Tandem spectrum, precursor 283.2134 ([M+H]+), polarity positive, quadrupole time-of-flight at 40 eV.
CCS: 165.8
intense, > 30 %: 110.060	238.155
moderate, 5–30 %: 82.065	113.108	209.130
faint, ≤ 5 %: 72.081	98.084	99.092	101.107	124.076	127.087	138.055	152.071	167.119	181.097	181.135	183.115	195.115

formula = C14H26N4O2
smiles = CC1CN(C(=O)C2CC(=O)N(CCN(C)C)C2)CCN1
